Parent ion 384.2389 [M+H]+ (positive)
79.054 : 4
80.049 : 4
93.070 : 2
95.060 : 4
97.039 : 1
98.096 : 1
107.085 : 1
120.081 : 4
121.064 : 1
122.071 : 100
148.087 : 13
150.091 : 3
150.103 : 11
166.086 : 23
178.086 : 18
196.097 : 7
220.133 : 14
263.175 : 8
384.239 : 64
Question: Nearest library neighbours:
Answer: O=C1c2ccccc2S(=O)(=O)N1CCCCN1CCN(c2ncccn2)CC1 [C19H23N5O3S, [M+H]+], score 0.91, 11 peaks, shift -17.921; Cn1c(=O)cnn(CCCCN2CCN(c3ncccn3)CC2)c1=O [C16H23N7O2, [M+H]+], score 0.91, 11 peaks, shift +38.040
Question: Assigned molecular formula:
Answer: C21H29N5O2
Question: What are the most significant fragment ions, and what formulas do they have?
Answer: 220.133 C13H18NO2+; 178.086 C10H12NO2+; 166.086 C9H12NO2+; 148.087 C8H10N3+; 122.071 C6H8N3+
Question: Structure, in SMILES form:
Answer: O=C1C2C3CCC(C3)C2C(=O)N1CCCCN1CCN(c2ncccn2)CC1
Question: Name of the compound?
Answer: Tandospirone
Question: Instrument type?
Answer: Orbitrap ID-X
Question: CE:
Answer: merged NCE 20/45/60
